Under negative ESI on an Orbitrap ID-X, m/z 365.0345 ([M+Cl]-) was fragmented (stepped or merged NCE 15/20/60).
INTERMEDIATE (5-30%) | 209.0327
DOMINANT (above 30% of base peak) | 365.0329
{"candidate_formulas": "C13H16Cl2N4O2 (+0.2 ppm), C14H13F3N2O2S (+0.3 ppm), C11H17ClF6S (+2.2 ppm), C9H8F6N6O (-3.9 ppm), C12H18F3O3PS (-4.7 ppm); 49 CHNOPSFCl formulas within 5 ppm", "formula": "C14H13F3N2O2S", "fragments": "209.0327 C10H4F3N2-", "groups": "sulfone; nitrile; benzene ring; indole; trifluoromethyl", "smiles": "CC(CS(C)(=O)=O)n1ccc2c(C(F)(F)F)c(C#N)ccc21"}
